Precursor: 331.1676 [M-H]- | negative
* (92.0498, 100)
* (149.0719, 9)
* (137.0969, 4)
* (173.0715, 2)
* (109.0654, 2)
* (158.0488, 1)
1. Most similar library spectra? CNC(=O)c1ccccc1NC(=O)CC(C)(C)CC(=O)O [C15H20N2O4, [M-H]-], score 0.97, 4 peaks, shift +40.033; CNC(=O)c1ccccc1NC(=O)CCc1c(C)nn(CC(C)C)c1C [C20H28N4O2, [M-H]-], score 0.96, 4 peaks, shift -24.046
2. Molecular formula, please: C18H24N2O4
3. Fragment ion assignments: 149.0719 C8H9N2O-; 137.0969 C9H13O-; 92.0498 C6H6N-
4. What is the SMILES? CNC(=O)c1ccccc1NC(=O)CC1(CC(=O)O)CCCCC1
5. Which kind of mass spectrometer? Bruker timsTOF Pro 2
6. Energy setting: 60 eV
7. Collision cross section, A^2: 179.6
